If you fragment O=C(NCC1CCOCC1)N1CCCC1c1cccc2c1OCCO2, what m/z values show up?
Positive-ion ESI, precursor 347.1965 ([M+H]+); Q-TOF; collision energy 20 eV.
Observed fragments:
over 30%: 163.0397, 232.0977 [C13H14NO3+], 347.1974 [C19H27N2O4+]
5 to 30%: 70.0656 [C4H8N+], 149.0604 [C9H9O2+], 189.0919 [C12H13O2+], 206.1183 [C12H16NO2+], 211.1447 [C11H19N2O2+], 302.1879
up to 5%: 99.0806 [C6H11O+], 116.1078 [C6H14NO+], 204.1027 [C12H14NO2+]
CCS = 183.2
